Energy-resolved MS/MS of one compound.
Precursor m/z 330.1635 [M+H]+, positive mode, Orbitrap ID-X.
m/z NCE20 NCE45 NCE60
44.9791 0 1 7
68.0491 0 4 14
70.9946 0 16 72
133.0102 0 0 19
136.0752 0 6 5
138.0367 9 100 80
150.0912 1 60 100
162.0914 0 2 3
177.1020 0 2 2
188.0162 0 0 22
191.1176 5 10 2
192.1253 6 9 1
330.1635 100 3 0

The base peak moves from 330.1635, C18H24N3OS+, at the lowest energy to 150.0912, C9H12NO+, at the highest.
{"fragments": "150.0912 C9H12NO+; 138.0367 C7H8NS+; 68.0491 C4H6N+", "formula": "C18H23N3OS", "smiles": "COc1cccc(N2CCN(Cc3csc(C4CC4)n3)CC2)c1"}
